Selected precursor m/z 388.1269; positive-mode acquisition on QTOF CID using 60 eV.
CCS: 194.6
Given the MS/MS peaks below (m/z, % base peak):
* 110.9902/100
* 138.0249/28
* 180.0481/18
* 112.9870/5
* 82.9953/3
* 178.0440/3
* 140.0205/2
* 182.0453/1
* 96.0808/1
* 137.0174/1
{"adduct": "[M+H]+", "formula": "C18H21N5OS2", "name": "N-(1-{[4-(1-methyl-1H-pyrazol-4-yl)-1,3-thiazol-2-yl]methyl}piperidin-4-yl)thiophene-3-carboxamide", "smiles": "Cn1cc(-c2csc(CN3CCC(NC(=O)c4ccsc4)CC3)n2)cn1"}
